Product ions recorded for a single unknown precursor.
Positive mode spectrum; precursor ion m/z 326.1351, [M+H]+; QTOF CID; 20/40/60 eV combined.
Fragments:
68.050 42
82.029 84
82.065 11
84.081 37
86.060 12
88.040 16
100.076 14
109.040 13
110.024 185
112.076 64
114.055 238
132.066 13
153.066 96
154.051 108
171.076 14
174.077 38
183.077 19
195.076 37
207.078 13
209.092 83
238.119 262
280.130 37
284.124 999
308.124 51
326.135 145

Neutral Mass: 325.1274
Precursor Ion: C14H20N3O6+
Fragments: 284.124 C12H18N3O5+, 238.119 C11H16N3O3+, 154.051 C7H8NO3+, 114.055 C5H8NO2+, 110.024 C5H4NO2+
Neutral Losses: C2H2O (ketene) to 284.124
Formula: C14H19N3O6
Rdbe: 7
Groups: carboxylic acid; amide; morpholine
Name: 2-(N-{[4-(3-methyl-1,2-oxazole-5-carbonyl)morpholin-2-yl]methyl}acetamido)acetic acid
Smiles: CC(=O)N(CC(=O)O)CC1CN(C(=O)c2cc(C)no2)CCO1
